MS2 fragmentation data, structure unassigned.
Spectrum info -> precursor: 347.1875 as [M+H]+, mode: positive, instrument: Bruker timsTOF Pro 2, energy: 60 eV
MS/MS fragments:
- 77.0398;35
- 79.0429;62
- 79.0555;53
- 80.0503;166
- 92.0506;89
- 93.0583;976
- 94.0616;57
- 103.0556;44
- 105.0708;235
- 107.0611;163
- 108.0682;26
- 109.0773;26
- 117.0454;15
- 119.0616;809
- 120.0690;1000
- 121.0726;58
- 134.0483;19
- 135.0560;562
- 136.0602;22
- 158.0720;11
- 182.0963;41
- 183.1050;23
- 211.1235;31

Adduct [M+H]+ -> M = 347.1875 - 1.0073 = 346.1802 Da
Taking C21H22N4O from the 43 candidates at 10 ppm (+2.5 ppm error, RDBE 13).
Given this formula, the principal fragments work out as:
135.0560 C7H7N2O+, loss of C14H16N2
120.0690 C7H8N2+, loss of C14H15N2O
119.0616 C7H7N2+, loss of C14H16N2O
107.0611 C6H7N2+, loss of C15H16N2O
105.0708 C8H9+, loss of C13H14N4O
93.0583 C6H7N+, loss of C15H16N3O
92.0506 C6H6N+, loss of C15H17N3O
80.0503 C5H6N+, loss of C16H17N3O
79.0429 C5H5N+, loss of C16H18N3O
Structural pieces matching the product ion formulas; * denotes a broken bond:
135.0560 *C(=O)NCc1ccncc1
120.0690 *CN(*)Cc1ccncc1
119.0616 *CN(*)Cc1ccncc1
107.0611 *NCc1ccncc1
The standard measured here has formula C21H22N4O and structure c1cc(CNC(=O)N(CCc2ccccc2)Cc2ccncc2)ccn1.
